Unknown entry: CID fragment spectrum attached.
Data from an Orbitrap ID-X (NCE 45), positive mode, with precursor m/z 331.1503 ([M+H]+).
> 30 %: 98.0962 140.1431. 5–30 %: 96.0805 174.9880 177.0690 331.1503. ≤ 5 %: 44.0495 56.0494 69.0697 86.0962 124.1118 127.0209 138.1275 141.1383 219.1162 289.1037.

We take [M+H]+, so the intact neutral weighs 331.1503 - 1.0073 = 330.1430 Da.
28 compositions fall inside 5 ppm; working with C15H26N2O2S2 (-1.7 ppm; RDBE 4).
Proposed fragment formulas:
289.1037 C12H21N2O2S2+, loss of propene (C3H6)
177.0690 C6H13N2O2S+, loss of C9H14S
174.9880 C6H7O2S2+, loss of C9H20N2
141.1383 C8H17N2+, loss of C7H10O2S2
140.1431 C9H18N+, loss of C6H9NO2S2
98.0962 C6H12N+, loss of C9H15NO2S2
96.0805 C6H10N+, loss of C9H17NO2S2
Observed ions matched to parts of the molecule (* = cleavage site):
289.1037 *N1CCC(CNS(=O)(=O)c2ccc(CC)s2)CC1
177.0690 *N1CCC(CNS(*)(=O)=O)CC1
174.9880 *S(=O)(=O)c1ccc(CC)s1
140.1431 *CC1CCN(C(C)C)CC1
The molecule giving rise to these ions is CCc1ccc(S(=O)(=O)NCC2CCN(C(C)C)CC2)s1 (C15H26N2O2S2).
